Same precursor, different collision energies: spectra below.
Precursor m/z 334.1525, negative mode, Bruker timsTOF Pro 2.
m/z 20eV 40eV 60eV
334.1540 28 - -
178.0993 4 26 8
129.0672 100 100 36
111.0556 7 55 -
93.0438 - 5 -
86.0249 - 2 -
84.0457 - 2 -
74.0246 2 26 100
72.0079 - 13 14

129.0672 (C5H9N2O2-) dominates at low energy and 74.0246 (C2H4NO2-) at high energy.
- Ion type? [M-H]-
- Key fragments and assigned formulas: 178.0993 C9H12N3O-, 129.0672 C5H9N2O2-, 111.0556 C5H7N2O-, 74.0246 C2H4NO2-, 72.0079 C2H2NO2-
- What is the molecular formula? C15H21N5O4
- Canonical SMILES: NC(=O)C1CN(C(=O)Nc2ccc(N3CCOCC3)nc2)CCO1
- Which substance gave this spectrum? N4-[6-(morpholin-4-yl)pyridin-3-yl]morpholine-2,4-dicarboxamide
